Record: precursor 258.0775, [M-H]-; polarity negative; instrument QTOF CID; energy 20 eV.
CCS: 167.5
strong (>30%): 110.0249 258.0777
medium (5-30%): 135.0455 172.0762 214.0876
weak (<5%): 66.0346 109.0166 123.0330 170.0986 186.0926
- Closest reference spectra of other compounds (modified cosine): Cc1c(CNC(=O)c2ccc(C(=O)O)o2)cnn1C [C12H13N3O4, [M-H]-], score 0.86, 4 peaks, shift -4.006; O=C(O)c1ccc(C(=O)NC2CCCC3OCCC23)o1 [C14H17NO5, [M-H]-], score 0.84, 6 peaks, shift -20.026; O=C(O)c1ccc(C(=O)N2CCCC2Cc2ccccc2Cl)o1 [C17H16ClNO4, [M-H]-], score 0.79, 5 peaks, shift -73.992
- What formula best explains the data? C14H13NO4
- From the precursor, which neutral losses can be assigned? CO2 (carbon dioxide) to 214.0876
- What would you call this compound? 4-{2-[(furan-2-yl)formamido]ethyl}benzoic acid
- Which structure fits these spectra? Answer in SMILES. O=C(O)c1ccc(CCNC(=O)c2ccco2)cc1
